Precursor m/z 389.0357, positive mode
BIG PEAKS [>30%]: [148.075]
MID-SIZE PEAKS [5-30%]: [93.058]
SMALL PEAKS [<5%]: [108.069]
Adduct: [M+H]+
Candidate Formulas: C13H10F2N4O6S (-1.3 ppm), C12H5F5N8S (+1.6 ppm), C14H11F3N4O2S2 (+2.2 ppm), C13H7F3N4O7 (+4.5 ppm), C12H10F5N2O5P (+9.5 ppm); 233 CHNOPSFCl formulas within 10 ppm
Formula: C14H11F3N4O2S2
Smiles: S(=O)(=O)(Nc1nnc2cc(C)ccn12)c1ccc(SC(F)(F)F)cc1
Instrument: Bruker timsTOF Pro 2
Collision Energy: 40 eV
Ccs: 182.9
